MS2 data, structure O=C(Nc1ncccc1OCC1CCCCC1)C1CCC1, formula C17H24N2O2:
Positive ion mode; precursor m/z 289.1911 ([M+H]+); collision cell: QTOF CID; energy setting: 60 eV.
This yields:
111.0561|999 "C5H7N2O+"
94.0297|161 "C5H4NO+"
93.0458|123 "C5H5N2+"
147.0560|40 "C8H7N2O+"
